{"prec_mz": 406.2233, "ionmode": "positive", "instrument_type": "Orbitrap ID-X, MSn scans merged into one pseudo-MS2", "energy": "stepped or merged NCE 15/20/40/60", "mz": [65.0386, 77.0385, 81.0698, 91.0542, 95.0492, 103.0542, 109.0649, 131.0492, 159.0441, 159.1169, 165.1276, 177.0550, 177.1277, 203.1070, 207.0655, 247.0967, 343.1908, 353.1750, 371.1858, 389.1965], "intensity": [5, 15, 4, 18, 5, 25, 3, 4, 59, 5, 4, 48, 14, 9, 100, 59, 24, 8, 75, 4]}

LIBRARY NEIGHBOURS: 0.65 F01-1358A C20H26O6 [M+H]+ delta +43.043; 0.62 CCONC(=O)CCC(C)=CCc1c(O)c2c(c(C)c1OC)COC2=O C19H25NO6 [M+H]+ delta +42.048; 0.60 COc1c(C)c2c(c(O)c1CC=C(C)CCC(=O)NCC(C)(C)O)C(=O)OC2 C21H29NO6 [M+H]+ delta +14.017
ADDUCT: [M+NH4]+
CANDIDATE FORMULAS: C18H25ClN8 (+1.0 ppm), C14H30ClFN4O5 (+1.5 ppm), C22H28O6 (+2.3 ppm), C12H29FN6O5S (-2.4 ppm), C20H25FN4O3 (-4.1 ppm); 44 CHNOPSFCl formulas within 5 ppm
FORMULA: C22H28O6
NAME: Mycophenolic acid IV
SMILES: C(CC=C(C)CCC(=O)O)C(C)=CCc1c(O)c2c(c(C)c1OC)COC2=O
